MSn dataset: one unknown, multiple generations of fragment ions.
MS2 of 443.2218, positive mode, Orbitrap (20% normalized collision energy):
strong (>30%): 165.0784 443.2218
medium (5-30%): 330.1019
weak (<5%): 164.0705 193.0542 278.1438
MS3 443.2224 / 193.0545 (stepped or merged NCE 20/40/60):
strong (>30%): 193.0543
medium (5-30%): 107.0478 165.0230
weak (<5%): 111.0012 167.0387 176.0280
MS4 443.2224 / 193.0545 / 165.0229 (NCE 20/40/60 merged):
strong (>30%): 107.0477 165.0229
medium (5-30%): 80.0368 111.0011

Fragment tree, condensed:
C22H31N6O2S+, minus C14H22N2O2 gives C8H9N4S+, minus C2H4 gives C6H5N4S+
{"adduct": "[M+H]+", "formula": "C22H30N6O2S", "smiles": "CN(C)c1cc2c(cc1Sc1nc3c(N)nccc3n1CCNCC(C)(C)C)OCO2"}
